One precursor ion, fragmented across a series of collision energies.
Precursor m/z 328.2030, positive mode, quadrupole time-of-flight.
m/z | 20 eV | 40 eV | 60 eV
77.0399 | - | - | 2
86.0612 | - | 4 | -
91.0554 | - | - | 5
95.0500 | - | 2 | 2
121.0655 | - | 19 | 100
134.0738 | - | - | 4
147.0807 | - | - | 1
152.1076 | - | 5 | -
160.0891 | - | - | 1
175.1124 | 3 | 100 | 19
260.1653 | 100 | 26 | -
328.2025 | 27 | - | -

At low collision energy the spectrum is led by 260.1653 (C16H22NO2+); at high energy, 121.0655 (C8H9O+) takes over.
Note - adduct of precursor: [M+H]+. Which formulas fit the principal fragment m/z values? 260.1653 C16H22NO2+; 175.1124 C12H15O+; 121.0655 C8H9O+. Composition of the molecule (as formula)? C19H25N3O2. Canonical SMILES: COc1ccc(C2(C(=O)NCCCn3ccnc3)CCCC2)cc1.
